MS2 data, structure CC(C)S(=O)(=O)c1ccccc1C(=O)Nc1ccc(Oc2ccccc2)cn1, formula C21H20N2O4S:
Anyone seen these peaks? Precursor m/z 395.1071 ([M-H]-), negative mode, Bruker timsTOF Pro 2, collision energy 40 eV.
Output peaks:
	(108.0328 100) "C5H4N2O-"
	(185.0720 81) "C11H9N2O-"
	(289.0982 14) "C18H13N2O2-"
	(212.0589 11) "C12H8N2O2-"
	(141.0017 10) "C6H5O2S-"
	(107.0170 3) "C3H7O2S-"
	(211.0522 2) "C12H7N2O2-"
